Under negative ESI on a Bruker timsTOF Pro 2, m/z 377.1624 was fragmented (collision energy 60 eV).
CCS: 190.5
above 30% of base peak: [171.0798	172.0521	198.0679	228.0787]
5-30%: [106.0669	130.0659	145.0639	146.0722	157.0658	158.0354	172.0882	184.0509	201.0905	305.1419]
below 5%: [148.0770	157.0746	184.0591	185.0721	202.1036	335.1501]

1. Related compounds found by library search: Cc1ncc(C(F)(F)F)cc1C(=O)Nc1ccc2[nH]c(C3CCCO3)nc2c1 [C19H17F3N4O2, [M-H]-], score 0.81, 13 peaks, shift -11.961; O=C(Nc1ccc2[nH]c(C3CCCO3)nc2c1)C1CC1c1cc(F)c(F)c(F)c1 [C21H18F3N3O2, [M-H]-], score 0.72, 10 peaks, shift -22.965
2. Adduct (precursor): [M-H]-
3. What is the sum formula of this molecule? C21H22N4O3
4. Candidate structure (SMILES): CC(=O)Nc1cccc(C(=O)Nc2ccc3[nH]c(C4CCCO4)nc3c2)c1C
